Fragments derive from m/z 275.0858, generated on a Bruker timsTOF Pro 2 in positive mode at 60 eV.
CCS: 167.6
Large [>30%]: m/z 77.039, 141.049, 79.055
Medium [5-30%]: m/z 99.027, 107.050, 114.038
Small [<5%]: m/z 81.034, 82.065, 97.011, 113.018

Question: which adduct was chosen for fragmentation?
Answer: [M+H]+
Question: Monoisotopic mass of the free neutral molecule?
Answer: 274.0776
Question: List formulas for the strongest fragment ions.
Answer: 141.049 C6H9N2S+, 107.050 C7H7O+, 81.034 C5H5O+, 79.055 C6H7+, 77.039 C6H5+
Question: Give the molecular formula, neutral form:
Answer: C14H14N2O2S
Question: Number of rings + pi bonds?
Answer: 9
Question: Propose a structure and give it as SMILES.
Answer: O=C(Nc1nc2c(s1)CCC2)C1CC1c1ccco1
